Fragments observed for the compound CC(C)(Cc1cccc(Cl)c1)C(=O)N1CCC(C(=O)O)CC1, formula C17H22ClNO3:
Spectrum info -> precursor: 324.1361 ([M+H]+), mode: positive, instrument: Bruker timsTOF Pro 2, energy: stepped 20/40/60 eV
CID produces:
<moz>125.0162 167.0636 324.1371 139.0319 112.0766 130.0872 89.0391 128.0716</moz>
<rel>100 64 17 5 5 3 3 2</rel>
